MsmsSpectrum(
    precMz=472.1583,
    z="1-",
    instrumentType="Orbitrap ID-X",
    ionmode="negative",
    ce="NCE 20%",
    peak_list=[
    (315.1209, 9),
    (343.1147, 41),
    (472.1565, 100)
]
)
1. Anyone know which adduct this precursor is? [M-H]-
2. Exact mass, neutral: 473.1659
3. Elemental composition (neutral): C20H23N7O7
4. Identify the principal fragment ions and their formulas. 343.1147 C15H15N6O4-; 315.1209 C14H15N6O3-
5. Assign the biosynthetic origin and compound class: Alkaloids; Pseudoalkaloids; pteridine alkaloids
6. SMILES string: N(C(=O)c1ccc(NCC2CNc3[nH]c(N)nc(=O)c3N2C=O)cc1)C(CCC(=O)O)C(=O)O
7. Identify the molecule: Calcium levofolinate
8. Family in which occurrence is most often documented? Hominidae
